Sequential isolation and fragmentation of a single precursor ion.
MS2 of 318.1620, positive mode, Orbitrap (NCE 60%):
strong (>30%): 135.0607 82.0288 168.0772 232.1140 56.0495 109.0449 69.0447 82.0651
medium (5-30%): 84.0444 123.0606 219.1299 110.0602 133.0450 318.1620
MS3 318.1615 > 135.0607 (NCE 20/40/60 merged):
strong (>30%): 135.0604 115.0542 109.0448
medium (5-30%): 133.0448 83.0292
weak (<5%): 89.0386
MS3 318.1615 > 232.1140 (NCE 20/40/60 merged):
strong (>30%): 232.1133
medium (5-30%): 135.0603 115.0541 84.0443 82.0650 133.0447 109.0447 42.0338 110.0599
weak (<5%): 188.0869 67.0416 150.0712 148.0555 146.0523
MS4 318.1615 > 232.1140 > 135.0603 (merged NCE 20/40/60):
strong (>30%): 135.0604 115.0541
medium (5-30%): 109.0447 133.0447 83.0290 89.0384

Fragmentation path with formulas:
C17H21FN3O2+ -(C8H13N3O2)-> C9H8F+
Adduct	[M+H]+
Formula	C17H20FN3O2
Smiles	Cn1c(N2CCC(c3cccc(F)c3)CC2)cc(=O)n(C)c1=O
